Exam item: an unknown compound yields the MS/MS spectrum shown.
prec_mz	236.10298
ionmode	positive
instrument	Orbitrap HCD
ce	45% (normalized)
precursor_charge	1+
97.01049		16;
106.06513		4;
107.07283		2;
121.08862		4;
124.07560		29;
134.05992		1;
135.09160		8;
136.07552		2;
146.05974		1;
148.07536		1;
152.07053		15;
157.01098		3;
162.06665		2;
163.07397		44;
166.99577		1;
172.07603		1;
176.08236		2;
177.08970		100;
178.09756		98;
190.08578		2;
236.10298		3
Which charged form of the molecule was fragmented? [M+H]+. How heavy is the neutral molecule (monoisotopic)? 235.0957. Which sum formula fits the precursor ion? C11H14N3O3+. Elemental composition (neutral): C11H13N3O3. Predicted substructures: carboxylic acid; pyridine; pyrazole. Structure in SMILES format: Cc1cc(C)c2c(OCC(=O)O)nn(C)c2n1.
